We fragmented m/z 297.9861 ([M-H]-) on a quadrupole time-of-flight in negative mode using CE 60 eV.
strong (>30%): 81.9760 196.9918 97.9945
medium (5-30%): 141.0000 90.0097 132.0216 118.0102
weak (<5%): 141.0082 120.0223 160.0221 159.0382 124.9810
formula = C11H7ClFN3O2S
smiles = NC(=O)c1cnc(NC(=O)c2ccc(F)cc2Cl)s1
